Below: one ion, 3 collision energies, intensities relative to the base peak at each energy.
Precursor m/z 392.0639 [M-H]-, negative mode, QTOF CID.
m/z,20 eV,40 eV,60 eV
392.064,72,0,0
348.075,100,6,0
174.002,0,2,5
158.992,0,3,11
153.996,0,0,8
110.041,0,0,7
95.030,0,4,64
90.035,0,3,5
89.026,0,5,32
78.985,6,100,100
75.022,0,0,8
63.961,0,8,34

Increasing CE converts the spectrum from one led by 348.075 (C14H19FNO4S2-) to one led by 78.985 (CH3O2S-).
FRAGMENTS: 348.075 C14H19FNO4S2-, 158.992 C6H4FO2S-, 95.030 C6H4F-, 78.985 CH3O2S-, 63.961 O2S-
FORMULA: C15H20FNO6S2
SMILES: CS(=O)(=O)CC1CCC(NS(=O)(=O)c2ccc(C(=O)O)cc2F)CC1
